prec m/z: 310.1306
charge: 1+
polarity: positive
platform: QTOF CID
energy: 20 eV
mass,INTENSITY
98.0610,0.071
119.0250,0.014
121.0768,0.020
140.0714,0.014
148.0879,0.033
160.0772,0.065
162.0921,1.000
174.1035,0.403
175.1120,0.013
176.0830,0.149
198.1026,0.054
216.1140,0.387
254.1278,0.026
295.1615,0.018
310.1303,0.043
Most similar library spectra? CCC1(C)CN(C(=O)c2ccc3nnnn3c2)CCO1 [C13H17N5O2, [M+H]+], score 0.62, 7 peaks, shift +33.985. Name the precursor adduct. [M+H]+. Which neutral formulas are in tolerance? C16H15N5O2 (+2.4 ppm), C11H15F4N5O (+6.6 ppm), C14H25Cl2NO2 (-9.4 ppm); 31 CHNOPSFCl formulas within 10 ppm. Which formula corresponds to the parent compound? C16H15N5O2. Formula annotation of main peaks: 162.0921 C10H12NO+; 160.0772 C10H10NO+; 98.0610 C5H8NO+. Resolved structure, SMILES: O=C(c1ccc2nnnn2c1)N1CCOC(c2ccccc2)C1.
